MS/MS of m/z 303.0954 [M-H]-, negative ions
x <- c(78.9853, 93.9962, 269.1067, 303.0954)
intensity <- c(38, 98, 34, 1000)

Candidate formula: C11H20N4O2S2
Candidate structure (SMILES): CC(C)c1nsc(CN2CCC(NS(C)(=O)=O)C2)n1
Instrument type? Orbitrap ID-X
Which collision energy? NCE 20%
